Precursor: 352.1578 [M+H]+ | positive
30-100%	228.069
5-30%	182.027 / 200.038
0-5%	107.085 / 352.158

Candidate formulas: C12H24F3NO7 (+0.1 ppm), C18H25NO4S (+0.3 ppm), C21H22ClN3 (+0.8 ppm), C15H23F2NO6 (+3.4 ppm); 26 CHNOPSFCl formulas within 5 ppm. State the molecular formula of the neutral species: C18H25NO4S. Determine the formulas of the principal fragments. 228.069 C10H14NO3S+, 200.038 C8H10NO3S+, 182.027 C8H8NO2S+. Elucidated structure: CCOC(=O)c1c(NC(=O)CCC2CCCC2)sc(C(C)=O)c1C. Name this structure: ethyl 5-acetyl-2-[(3-cyclopentylpropanoyl)amino]-4-methyl-3-thiophenecarboxylate. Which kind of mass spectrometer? Orbitrap ID-X. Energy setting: 30% (normalized).
